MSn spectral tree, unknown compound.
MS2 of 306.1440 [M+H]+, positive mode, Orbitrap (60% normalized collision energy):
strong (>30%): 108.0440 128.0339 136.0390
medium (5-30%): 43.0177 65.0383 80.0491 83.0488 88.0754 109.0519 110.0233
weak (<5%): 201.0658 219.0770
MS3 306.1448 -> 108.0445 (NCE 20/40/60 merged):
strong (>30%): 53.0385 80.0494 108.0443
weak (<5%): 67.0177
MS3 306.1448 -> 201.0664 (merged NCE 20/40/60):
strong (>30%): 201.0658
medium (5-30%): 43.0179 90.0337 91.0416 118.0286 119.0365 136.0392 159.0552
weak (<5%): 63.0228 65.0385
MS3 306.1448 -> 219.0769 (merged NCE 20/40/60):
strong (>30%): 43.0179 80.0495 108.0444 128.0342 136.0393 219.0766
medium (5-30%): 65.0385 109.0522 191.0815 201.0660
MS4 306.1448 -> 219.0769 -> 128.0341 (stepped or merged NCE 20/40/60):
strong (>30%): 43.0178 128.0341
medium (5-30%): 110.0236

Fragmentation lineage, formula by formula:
C15H20N3O4+ -(C9H14N2O3)-> C6H6NO+
C15H20N3O4+ -(C4H11NO2)-> C11H9N2O2+
C15H20N3O4+ -(C4H9NO)-> C11H11N2O3+
{"formula": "C15H19N3O4", "smiles": "Cc1cc(C(=O)NCC(c2ccco2)N2CCOCC2)no1"}
